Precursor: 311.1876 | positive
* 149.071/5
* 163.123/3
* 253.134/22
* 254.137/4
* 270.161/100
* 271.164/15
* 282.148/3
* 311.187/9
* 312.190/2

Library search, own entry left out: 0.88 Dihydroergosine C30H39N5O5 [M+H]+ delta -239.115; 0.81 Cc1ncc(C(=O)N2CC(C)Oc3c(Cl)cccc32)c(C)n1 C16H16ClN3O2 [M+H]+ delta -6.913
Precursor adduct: [M+H]+
What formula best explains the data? C18H22N4O
Exercise: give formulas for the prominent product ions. 282.148 C16H18N4O+; 270.161 C16H20N3O+; 253.134 C16H17N2O+; 149.071 C8H9N2O+
From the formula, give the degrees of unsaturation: 10
What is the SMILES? CCc1nc(C)ncc1C(=O)N1CCN(CC)c2ccccc21
Proper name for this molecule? 1-ethyl-4-(4-ethyl-2-methylpyrimidine-5-carbonyl)-1,2,3,4-tetrahydroquinoxaline
MS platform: Bruker timsTOF Pro 2
Energy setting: 20 eV
CCS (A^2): 175.1
